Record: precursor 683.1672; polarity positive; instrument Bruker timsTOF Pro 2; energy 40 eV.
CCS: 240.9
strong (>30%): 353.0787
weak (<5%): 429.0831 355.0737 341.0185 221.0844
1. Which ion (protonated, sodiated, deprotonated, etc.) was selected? [2M+Na]+
2. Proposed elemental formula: C16H15ClN4O2
3. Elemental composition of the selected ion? C32H30Cl2N8NaO4+
4. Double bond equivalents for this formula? 11
5. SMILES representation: COc1c(C(=O)NCc2ccccc2Cl)cnc2c1cnn2C
